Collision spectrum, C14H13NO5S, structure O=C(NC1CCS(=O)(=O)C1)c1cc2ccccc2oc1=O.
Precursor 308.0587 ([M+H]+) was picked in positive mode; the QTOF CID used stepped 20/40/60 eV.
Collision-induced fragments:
mass & Int. \\
75.0242 & 2 \\
89.0397 & 9 \\
101.0395 & 13 \\
145.0291 & 6 \\
172.0404 & 6 \\
173.0245 & 100 \\
214.0507 & 3 \\
215.0582 & 3 \\
290.0491 & 2 \\
308.0594 & 19 \\
